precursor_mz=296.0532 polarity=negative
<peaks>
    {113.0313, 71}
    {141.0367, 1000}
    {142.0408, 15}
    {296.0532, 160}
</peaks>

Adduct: [M-H]-
Neutral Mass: 297.0606
Formula: C12H15N3O2S2
Groups: ester; methoxy; thioether; thiophene
Smiles: c1cc(CSc2nnc(CCC)[nH]2)sc1C(=O)OC
Instrument: Bruker timsTOF Pro 2
Collision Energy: 20 eV
Ccs: 173.0
